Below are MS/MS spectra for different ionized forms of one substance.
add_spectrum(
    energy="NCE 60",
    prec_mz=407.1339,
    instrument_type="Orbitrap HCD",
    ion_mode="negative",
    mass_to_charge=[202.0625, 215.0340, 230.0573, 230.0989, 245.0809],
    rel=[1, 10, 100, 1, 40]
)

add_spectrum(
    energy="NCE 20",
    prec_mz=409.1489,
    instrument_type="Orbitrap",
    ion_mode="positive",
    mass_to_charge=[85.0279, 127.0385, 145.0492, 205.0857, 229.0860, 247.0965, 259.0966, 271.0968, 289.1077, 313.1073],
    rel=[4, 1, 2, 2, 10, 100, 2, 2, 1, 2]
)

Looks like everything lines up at 408.1412 from 407.1339 as [M-H]-, 408.1416 from 409.1489 as [M+H]+ neutral.
1. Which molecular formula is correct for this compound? C20H24O9
2. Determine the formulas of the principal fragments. from the [M+H]+ precursor, 247.0965 C14H15O4+, 229.0860 C14H13O3+, 85.0279 C4H5O2+
3. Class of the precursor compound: Organooxygen compounds
4. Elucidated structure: COc1cc(OC2OC(CO)C(O)C(O)C2O)c2c(O)c(C(C)=O)c(C)cc2c1
5. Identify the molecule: Torachrysone 8-O-Glucoside
